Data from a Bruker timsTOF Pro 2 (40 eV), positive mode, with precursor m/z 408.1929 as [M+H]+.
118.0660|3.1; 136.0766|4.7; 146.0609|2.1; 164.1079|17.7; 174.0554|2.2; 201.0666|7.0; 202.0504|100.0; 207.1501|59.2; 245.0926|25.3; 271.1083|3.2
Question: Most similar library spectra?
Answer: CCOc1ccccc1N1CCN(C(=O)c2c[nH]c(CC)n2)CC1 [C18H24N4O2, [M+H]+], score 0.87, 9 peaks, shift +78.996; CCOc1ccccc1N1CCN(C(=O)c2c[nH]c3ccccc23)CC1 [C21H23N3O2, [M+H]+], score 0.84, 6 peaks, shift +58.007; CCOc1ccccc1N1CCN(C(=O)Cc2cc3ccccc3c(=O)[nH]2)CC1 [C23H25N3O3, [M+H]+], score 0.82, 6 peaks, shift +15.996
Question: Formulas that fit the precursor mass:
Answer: C11H28F3N9S2 (-1.2 ppm), C17H30ClF4NO3 (+1.4 ppm), C23H25N3O4 (+2.7 ppm), C18H34ClN3OS2 (+6.0 ppm), C19H27FN5O2P (-7.4 ppm); 107 CHNOPSFCl formulas within 10 ppm
Question: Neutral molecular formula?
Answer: C23H25N3O4
Question: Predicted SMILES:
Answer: CCOc1ccccc1N1CCN(C(=O)c2cnc3cc(OC)ccc3c2O)CC1
Question: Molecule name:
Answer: 3-[4-(2-ethoxyphenyl)piperazine-1-carbonyl]-7-methoxyquinolin-4-ol
